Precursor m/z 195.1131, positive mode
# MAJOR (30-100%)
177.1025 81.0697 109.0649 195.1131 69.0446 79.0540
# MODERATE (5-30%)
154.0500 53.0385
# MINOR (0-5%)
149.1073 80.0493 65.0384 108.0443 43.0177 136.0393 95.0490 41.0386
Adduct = [M+H]+
Candidate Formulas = C10H14N2O2 (+1.5 ppm), C7H15FN2O3 (-4.4 ppm)
Formula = C10H14N2O2
Neutral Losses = H2O (water) to 177.1025
Smiles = O=C(O)C1CCCCC1n1cccn1
Name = 2-(1H-pyrazol-1-yl)cyclohexane-1-carboxylic acid
Instrument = Orbitrap ID-X, MSn scans merged into one pseudo-MS2
Collision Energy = NCE 20/30/40/60 merged
